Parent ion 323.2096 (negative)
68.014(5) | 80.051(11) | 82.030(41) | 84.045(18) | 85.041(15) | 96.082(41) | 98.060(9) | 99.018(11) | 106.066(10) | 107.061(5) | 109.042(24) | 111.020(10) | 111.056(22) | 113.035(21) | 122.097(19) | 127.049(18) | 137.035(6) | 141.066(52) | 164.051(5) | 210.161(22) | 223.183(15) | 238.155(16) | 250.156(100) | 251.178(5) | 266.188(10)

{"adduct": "[M-H]-", "formula": "C16H28N4O3", "smiles": "CN1C(=O)CCC(NC(=O)NC2CC(C)(C)NC(C)(C)C2)C1=O", "name": "3-(1-methyl-2,6-dioxopiperidin-3-yl)-1-(2,2,6,6-tetramethylpiperidin-4-yl)urea", "instrument": "Bruker timsTOF Pro 2", "collision_energy": "60 eV", "ccs": "187.2"}
